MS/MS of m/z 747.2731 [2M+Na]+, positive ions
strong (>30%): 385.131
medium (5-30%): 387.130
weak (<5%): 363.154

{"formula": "C17H22N4O3S", "precursor_ion": "C34H44N8NaO6S2+", "instrument": "Bruker timsTOF Pro 2", "collision_energy": "stepped 20/40/60 eV", "ccs": "265.0"}
